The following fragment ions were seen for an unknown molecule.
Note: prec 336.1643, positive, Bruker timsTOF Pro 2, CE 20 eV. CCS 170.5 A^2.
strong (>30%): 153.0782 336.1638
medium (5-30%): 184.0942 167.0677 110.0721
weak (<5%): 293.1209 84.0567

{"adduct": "[M+H]+", "neutral_mass": "335.1558", "precursor_ion": "C16H20F2N5O+", "fragments": "184.0942 C10H12F2N+; 167.0677 C10H9F2+; 153.0782 C6H9N4O+", "formula": "C16H19F2N5O", "rdbe": "9", "smiles": "c1(CC2CN(C(=O)NC(C)c3nncn3C)C2)ccc(F)c(F)c1"}
